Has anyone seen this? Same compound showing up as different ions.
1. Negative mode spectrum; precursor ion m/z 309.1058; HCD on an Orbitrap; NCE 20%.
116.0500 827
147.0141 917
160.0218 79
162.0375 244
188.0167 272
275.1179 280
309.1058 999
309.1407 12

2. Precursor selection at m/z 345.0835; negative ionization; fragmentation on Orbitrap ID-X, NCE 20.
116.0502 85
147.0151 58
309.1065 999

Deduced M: 310.1131 from 309.1058 as [M-H]-, 310.1141 from 345.0835 as [M+Cl]-.
Formula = C18H18N2OS
Fragments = from the [M+Cl]- precursor, 309.1065 C18H17N2OS-; 147.0151 C8H5NS-; 116.0502 C8H6N-
Smiles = Cc1cc(C)cc(NC(=O)CSc2c[nH]c3ccccc23)c1
Name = N-(3,5-dimethylphenyl)-2-(1H-indol-3-ylsulfanyl)acetamide
